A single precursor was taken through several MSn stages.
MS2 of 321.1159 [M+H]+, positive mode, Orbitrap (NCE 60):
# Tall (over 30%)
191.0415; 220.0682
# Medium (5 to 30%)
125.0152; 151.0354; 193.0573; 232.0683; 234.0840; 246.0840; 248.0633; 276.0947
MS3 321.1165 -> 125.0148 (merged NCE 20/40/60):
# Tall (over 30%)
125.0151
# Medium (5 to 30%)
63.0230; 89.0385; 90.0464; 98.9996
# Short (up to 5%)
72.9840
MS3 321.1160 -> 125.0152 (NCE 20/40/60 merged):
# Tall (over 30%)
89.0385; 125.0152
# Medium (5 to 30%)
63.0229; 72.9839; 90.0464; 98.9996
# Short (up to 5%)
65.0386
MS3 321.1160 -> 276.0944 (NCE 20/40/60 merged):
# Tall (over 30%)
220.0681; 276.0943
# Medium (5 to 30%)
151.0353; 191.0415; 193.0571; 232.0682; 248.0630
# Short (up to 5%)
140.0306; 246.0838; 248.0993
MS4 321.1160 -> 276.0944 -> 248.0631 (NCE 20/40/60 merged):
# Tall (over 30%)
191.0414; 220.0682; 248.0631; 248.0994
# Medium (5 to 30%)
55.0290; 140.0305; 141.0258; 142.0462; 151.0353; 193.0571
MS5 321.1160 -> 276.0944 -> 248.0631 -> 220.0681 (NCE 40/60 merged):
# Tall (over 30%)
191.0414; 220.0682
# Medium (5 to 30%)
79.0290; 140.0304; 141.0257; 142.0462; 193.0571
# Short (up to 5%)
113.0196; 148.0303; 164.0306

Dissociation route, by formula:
C15H15F2N4O2+ -(CH3NO)-> C14H12F2N3O+ -(C2H4)-> C12H8F2N3O+ -(CO)-> C11H8F2N3+
- Suggest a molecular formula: C15H14F2N4O2
- Inferred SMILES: NC(=O)C1CN(c2ccc(-c3c(F)cccc3F)nn2)CCO1
